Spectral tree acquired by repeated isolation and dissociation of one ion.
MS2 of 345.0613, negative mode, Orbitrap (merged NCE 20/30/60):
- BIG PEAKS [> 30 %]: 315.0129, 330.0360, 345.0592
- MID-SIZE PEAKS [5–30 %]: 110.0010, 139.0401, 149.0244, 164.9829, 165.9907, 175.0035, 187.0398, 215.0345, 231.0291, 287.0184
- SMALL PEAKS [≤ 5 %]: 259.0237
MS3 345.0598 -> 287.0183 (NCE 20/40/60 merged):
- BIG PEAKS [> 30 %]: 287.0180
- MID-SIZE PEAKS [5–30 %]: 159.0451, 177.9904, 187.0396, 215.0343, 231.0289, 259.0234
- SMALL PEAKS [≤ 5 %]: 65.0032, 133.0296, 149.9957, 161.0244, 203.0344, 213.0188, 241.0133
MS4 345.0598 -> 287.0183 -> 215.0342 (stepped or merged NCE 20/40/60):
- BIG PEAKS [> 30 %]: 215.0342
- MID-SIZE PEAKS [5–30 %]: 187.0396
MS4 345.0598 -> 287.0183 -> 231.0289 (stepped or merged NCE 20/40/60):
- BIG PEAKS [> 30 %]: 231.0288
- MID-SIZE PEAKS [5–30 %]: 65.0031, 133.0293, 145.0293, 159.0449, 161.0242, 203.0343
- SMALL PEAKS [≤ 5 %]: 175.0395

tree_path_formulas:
C17H13O8- -(C3H6O)-> C14H7O7- -(C2O2)-> C12H7O5-
Question: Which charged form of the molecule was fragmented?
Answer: [M-H]-
Question: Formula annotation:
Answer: C17H14O8
Question: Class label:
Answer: O-methylated flavonoids
Question: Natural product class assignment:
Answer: Shikimates and Phenylpropanoids / Flavonoids
Question: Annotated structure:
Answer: O(C)c1c(O)cc2oc(-c3ccc(O)c(O)c3)c(OC)c(=O)c2c1O
Question: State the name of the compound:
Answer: Axillarin
